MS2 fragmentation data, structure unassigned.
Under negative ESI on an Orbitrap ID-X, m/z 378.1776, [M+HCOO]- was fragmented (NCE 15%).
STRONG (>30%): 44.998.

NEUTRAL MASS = 333.1801
PRECURSOR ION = C17H24N5O5-
FORMULA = C16H23N5O3
RDBE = 8
GROUPS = alcohol, imidazole, pyrimidine
SMILES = Cc1cn2c3c(=O)n(CCC(C)C)c(=O)n(C)c3nc2n1CCO
